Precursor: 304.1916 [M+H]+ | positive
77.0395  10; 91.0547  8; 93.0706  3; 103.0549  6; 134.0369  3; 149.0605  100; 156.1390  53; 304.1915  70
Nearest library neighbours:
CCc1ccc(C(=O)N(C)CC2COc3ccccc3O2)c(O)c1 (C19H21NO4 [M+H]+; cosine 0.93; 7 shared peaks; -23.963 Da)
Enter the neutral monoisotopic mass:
303.1834
Which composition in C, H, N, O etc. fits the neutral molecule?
C18H25NO3
Any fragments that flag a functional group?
91.0547 = benzyl/tropylium; 77.0395 = phenyl
Count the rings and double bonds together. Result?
7
Canonical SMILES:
CCc1ccc(C(=O)N2CCC(C3CCOCC3)C2)c(O)c1
What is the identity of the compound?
5-ethyl-2-[3-(oxan-4-yl)pyrrolidine-1-carbonyl]phenol
Instrument:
Bruker timsTOF Pro 2
Which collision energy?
20/40/60 eV combined
CCS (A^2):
178.6
